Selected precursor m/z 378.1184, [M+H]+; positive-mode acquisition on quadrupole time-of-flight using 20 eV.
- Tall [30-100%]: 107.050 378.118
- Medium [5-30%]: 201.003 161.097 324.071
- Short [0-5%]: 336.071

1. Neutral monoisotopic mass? 377.1097
2. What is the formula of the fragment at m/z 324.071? C15H15FNO4S+
3. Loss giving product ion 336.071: C3H6
4. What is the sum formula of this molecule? C19H20FNO4S
5. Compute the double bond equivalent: 10
6. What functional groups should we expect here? amide, phenol, benzene ring, aryl fluoride
7. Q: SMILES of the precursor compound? CS(=O)(=O)c1ccc(F)c(C(=O)N(Cc2cccc(O)c2)CC2CC2)c1
